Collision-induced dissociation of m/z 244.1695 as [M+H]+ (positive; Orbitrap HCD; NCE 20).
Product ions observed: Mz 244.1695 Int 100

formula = C16H21NO
rdbe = 7
